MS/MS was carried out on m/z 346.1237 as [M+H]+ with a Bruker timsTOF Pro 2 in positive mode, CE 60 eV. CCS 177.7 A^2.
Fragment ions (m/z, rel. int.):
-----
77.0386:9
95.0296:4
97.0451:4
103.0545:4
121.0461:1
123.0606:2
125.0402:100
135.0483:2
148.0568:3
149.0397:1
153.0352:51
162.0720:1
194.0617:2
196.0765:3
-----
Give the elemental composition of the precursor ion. C14H21FN3O4S+. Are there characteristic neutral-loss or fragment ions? 77.0386 = phenyl. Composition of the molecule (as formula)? C14H20FN3O4S. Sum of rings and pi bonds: 6. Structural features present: carboxylic acid; tertiary amine; sulfonamide; benzene ring; piperazine; aryl fluoride. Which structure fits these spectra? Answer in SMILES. CN(C)S(=O)(=O)N1CCN(Cc2ccc(C(=O)O)cc2F)CC1.
